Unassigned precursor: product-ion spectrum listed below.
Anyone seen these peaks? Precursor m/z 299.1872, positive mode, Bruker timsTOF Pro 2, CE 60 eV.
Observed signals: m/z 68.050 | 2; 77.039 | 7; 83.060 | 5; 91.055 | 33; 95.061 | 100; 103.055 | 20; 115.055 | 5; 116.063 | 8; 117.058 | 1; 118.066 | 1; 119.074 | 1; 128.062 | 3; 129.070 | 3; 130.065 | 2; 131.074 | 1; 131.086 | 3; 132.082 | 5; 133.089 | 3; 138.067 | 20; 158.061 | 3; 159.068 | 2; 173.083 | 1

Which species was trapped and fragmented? [M+H]+. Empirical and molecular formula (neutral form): C17H22N4O. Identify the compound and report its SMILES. C1CC1(CN(C)C(=O)NCc1ccnn1C)c1ccccc1.
